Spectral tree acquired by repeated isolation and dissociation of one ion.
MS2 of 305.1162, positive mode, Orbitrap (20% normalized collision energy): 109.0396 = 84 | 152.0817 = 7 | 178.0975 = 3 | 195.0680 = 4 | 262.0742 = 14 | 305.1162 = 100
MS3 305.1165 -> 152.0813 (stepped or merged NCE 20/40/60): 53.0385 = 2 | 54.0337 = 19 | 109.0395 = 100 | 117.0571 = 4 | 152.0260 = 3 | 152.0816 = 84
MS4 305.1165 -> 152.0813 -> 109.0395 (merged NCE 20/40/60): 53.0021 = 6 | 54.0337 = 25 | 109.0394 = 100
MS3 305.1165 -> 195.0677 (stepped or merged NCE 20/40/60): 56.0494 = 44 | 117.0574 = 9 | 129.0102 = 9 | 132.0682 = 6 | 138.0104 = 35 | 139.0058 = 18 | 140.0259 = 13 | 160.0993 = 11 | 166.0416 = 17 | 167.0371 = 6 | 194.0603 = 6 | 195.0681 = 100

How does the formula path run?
C15H18ClN4O+ -(C8H8ClN)-> C7H10N3O+ -(C2H5N)-> C5H5N2O+
C15H18ClN4O+ -(C5H6N2O)-> C10H12ClN2+
By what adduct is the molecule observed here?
[M+H]+
Neutral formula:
C15H17ClN4O
Give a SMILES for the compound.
Cn1nccc1C(=O)N1CCN(c2ccc(Cl)cc2)CC1
